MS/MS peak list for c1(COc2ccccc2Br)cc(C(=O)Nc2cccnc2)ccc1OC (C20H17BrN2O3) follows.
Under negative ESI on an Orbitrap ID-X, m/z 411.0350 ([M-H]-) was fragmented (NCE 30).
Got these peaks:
78.9183 : 0.737 [Br-] | 170.9445 : 0.127 [C6H4BrO-] | 210.0786 : 0.066 [C13H10N2O-] | 211.0869 : 0.732 [C13H11N2O-] | 225.0660 : 0.084 [C13H9N2O2-] | 239.0817 : 1.000 [C14H11N2O2-] | 240.0896 : 0.312 [C14H12N2O2-] | 411.0349 : 0.189 [C20H16BrN2O3-]
